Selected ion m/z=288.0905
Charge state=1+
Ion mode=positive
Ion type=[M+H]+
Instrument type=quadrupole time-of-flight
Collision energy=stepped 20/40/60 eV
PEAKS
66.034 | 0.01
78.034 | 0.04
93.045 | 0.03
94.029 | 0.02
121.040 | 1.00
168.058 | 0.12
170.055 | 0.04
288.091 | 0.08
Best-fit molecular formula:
C15H14ClN3O
Can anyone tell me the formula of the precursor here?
C15H15ClN3O+
Neutral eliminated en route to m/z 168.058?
C6H4N2O
Detected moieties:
urea; benzene ring; pyridine; aryl chloride
Top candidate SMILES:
O=C(Nc1cccnc1)N1CCc2c(Cl)cccc2C1
